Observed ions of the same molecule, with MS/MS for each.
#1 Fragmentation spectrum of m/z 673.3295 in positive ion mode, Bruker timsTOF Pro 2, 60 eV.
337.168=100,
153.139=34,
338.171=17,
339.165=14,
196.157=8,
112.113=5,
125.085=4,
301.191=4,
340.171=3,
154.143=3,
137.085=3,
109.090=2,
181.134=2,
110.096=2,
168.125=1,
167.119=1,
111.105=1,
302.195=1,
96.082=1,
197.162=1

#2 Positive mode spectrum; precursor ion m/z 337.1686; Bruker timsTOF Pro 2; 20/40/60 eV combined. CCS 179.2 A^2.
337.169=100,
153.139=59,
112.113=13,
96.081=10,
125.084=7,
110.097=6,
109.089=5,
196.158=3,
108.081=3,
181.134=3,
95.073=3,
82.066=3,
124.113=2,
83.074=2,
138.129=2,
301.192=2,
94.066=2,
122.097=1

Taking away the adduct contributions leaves 336.1611 from 673.3295 as [2M+H]+; 336.1613 from 337.1686 as [M+H]+.
- Chemical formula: C18H25ClN2O2
- Assigned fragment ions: from the [M+H]+ precursor, 153.139 C9H17N2+, 125.084 C7H11NO+, 112.113 C7H14N+, 110.097 C7H12N+, 96.081 C6H10N+
- Identify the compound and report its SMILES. Cc1cccc(Cl)c1OCC(=O)N1CCC2(CCN(C)CC2)C1
